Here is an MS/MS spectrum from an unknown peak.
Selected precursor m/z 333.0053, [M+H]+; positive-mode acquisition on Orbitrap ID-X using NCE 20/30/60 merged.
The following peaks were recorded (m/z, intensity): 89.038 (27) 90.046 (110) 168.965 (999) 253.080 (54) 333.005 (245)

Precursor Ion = C15H14BrN2S+
Fragments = 253.080 C15H13N2S+; 168.965 C7H6Br+; 90.046 C7H6+
Formula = C15H13BrN2S
Rdbe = 10
Groups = thioether, benzene ring, imidazole, aryl bromide
Smiles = Cc1ccc2nc(SCc3ccc(Br)cc3)[nH]c2c1
Name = 2-[(4-bromobenzyl)sulfanyl]-5-methyl-1H-benzimidazole
